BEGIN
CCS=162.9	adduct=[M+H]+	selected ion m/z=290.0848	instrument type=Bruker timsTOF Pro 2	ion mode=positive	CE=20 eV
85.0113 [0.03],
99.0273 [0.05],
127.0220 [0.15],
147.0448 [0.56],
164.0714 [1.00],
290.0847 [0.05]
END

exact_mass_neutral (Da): 289.0773. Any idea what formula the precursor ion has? C15H16NO3S+. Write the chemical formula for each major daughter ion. 164.0714 C9H10NO2+, 147.0448 C9H7O2+, 127.0220 C6H7OS+. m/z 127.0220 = C6H7OS+. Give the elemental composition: C15H15NO3S. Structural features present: amide; alcohol; benzene ring; thiophene. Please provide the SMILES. O=C(NC(CO)c1ccsc1)c1cccc2c1OCC2.
